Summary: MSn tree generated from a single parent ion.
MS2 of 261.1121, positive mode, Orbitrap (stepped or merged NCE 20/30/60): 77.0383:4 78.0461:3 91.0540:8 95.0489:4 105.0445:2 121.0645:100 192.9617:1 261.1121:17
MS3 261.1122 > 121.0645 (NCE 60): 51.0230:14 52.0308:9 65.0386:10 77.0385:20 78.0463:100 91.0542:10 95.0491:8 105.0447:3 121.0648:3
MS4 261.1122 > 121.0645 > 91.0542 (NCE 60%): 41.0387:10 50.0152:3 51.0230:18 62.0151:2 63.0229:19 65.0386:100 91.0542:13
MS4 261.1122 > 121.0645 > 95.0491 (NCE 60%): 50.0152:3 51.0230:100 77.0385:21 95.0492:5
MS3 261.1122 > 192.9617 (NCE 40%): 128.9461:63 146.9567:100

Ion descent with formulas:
C15H17O4+ -(C7H8O3)-> C8H9O+ -(CH2O)-> C7H7+
C15H17O4+ -(C7H8O3)-> C8H9O+ -(C2H2)-> C6H7O+
Question: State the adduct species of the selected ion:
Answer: [M+H]+
Question: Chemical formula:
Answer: C15H16O4
Question: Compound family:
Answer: Kavalactones
Question: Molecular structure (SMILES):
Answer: COc1ccc(CCc2cc(OC)cc(=O)o2)cc1
Question: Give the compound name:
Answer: 7,8-Dihydroyangonin
